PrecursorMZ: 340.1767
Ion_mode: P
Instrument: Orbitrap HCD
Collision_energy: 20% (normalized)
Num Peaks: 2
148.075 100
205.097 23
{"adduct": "[M+H]+", "candidate_formulas": "C18H21N5O2 (-0.3 ppm), C10H23ClFN9O (-1.1 ppm), C13H24F3N5S (-3.0 ppm), C15H27F2NO3S (+4.3 ppm); 16 CHNOPSFCl formulas within 5 ppm", "formula": "C18H21N5O2", "groups": "amide; aniline nitrogen; benzene ring", "name": "4-(dimethylamino)-N-((3-(1-ethyl-1H-pyrrol-2-yl)-1,2,4-oxadiazol-5-yl)methyl)benzamide", "smiles": "CCn1cccc1-c1noc(CNC(=O)c2ccc(N(C)C)cc2)n1"}
